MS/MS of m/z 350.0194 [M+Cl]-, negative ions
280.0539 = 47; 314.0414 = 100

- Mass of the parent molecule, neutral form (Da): 315.0500
- Neutral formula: C15H13N3OS2
- Detected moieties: amide, thioether, benzene ring
- Write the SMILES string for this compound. O=C(CSCc1ccc2nsnc2c1)Nc1ccccc1
- MS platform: Orbitrap ID-X
- CE: 20% (normalized)
